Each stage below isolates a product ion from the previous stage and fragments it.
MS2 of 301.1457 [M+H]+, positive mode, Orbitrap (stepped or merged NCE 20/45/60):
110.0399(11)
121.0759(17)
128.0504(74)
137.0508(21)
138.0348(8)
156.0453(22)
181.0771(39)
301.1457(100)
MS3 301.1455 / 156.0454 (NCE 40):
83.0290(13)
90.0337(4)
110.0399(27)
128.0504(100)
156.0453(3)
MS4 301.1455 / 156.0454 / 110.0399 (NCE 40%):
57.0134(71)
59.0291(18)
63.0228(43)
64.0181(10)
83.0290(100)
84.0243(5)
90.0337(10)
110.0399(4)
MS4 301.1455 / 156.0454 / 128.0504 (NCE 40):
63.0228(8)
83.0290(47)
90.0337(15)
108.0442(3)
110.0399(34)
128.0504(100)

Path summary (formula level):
C16H18FN4O+, minus C6H12FN3 gives C10H6NO+, minus CO gives C9H6N+
Question: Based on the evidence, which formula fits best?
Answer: C16H17FN4O
Question: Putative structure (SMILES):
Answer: Cc1nc(C(=O)N2CCN(c3ccccn3)CC2)ccc1F
